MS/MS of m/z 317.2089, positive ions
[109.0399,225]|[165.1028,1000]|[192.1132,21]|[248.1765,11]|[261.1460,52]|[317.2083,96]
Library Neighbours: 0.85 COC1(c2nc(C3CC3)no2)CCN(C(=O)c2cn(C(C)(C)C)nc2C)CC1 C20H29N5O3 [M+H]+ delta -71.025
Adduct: [M+H]+
Formula: C16H24N6O
Precursor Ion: C16H25N6O+
Fragments: 261.1460 C12H17N6O+, 165.1028 C9H13N2O+, 109.0399 C5H5N2O+
Smiles: Cc1nn(C(C)(C)C)cc1C(=O)N1CCCC(n2ccnn2)C1
Instrument: Bruker timsTOF Pro 2
Collision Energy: 20 eV
Ccs: 179.6
